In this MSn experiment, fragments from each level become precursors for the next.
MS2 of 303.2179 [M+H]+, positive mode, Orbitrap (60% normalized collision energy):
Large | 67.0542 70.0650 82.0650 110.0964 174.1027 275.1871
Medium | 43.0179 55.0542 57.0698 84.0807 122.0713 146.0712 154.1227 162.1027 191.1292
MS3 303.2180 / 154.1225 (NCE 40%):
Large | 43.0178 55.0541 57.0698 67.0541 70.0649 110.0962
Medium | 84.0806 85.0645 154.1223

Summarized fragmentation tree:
C17H27N4O+, minus C8H11N3 gives C9H16NO+
{"formula": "C17H26N4O", "smiles": "c1nc(NC2CCN(C3CCOCC3)C2)cc(C2CCC2)n1"}
